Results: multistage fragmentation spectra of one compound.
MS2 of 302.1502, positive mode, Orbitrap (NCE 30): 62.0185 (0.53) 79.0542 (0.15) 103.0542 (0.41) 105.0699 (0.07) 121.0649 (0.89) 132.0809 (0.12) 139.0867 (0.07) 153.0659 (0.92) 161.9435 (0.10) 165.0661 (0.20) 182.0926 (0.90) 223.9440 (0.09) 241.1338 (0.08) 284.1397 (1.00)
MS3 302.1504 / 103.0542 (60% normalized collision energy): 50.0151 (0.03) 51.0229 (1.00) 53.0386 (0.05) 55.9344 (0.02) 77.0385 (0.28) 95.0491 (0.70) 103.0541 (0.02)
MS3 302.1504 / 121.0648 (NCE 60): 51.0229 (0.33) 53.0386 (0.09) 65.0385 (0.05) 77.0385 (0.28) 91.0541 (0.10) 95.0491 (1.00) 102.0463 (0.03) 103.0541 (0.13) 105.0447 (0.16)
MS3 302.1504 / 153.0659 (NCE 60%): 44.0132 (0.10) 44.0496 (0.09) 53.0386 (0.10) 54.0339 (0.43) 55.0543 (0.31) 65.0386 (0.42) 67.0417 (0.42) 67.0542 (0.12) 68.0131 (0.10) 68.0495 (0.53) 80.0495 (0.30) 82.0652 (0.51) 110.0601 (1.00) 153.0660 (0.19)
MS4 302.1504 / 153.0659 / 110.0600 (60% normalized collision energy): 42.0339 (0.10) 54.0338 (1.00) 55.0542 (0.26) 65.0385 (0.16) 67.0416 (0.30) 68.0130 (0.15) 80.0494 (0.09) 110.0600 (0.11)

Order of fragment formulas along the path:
C16H20N3O3+, minus C8H13N3O3 gives C8H7+
C16H20N3O3+, minus C8H11N3O2 gives C8H9O+
C16H20N3O3+, minus C9H11NO gives C7H9N2O2+, minus CHNO gives C6H8NO+
ADDUCT: [M+H]+
FORMULA: C16H19N3O3
SMILES: O=c1cc(C2CCN(CC(O)c3ccccc3)C2)[nH]c(=O)[nH]1
